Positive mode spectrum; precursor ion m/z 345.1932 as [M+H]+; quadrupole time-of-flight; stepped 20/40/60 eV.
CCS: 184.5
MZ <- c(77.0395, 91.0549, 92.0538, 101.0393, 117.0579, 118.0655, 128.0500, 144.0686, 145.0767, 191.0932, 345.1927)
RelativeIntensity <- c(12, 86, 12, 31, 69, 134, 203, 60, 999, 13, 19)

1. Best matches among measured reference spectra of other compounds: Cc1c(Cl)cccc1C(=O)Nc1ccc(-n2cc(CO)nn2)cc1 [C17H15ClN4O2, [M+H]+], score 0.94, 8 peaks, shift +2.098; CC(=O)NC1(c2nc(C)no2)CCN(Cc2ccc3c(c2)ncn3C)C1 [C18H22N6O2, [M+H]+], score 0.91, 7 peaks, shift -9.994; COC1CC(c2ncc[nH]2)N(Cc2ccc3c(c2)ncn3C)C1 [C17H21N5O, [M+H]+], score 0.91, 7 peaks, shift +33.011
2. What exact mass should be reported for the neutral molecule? 344.1848
3. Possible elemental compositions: C18H24N4O3 (+3.1 ppm), C13H25ClN8O (+5.6 ppm), C12H29ClN4O5 (+9.5 ppm); 41 CHNOPSFCl formulas within 10 ppm
4. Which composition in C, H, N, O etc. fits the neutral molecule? C18H24N4O3
5. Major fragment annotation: 128.0500 C9H6N+; 118.0655 C8H8N+; 117.0579 C8H7N+; 91.0549 C7H7+
6. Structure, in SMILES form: O=C(CCCC1CCOCC1)Nc1ccc(-n2cc(CO)nn2)cc1
